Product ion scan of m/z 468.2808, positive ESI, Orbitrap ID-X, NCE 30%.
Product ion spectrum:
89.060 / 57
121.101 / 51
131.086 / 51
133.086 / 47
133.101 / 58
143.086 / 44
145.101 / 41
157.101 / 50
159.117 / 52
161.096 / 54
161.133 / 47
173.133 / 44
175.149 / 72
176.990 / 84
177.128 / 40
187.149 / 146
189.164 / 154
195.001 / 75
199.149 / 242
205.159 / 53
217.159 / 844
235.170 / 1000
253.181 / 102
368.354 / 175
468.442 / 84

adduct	[M+NH4]+
candidate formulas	C21H38O10 (+1.1 ppm), C27H40Cl2O (+3.0 ppm), C24H36FN2O3P (+4.9 ppm); 59 CHNOPSFCl formulas within 5 ppm
formula	C21H38O10
